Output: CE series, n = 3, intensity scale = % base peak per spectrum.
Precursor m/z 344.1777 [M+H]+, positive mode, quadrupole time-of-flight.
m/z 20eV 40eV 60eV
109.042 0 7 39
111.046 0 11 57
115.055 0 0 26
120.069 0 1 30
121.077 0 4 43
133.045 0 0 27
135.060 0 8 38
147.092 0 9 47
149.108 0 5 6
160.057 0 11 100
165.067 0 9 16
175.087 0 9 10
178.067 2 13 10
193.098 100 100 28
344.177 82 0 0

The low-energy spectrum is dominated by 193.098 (C10H13N2O2+), the high-energy spectrum by 160.057 (C10H7FN+).
Fragments: 193.098 C10H13N2O2+; 178.067 C10H9FNO+; 165.067 C8H9N2O2+; 160.057 C10H7FN+; 135.060 C9H8F+; 133.045 C9H6F+; 120.069 C7H8N2+; 111.046 C6H7O2+
Formula: C19H22FN3O2
Smiles: Cn1ccnc1C1OCCCC1C(=O)N1CCc2cc(F)ccc2C1
